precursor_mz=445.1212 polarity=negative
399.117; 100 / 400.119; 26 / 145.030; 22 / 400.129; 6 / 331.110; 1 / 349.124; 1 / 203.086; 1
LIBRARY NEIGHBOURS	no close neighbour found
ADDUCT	[M+HCOO]-
NEUTRAL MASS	400.1235
FORMULA	C21H18F2N2O4
FRAGMENTS	399.117 C21H17F2N2O4-, 145.030 C9H5O2-
SMILES	O=C(NC1CCN(c2ccccc2OC(F)F)C1)c1cc(=O)c2ccccc2o1
NAME	N-{1-[2-(difluoromethoxy)phenyl]pyrrolidin-3-yl}-4-oxo-4H-chromene-2-carboxamide
INSTRUMENT	Bruker timsTOF Pro 2
COLLISION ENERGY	20 eV
CCS	200.2
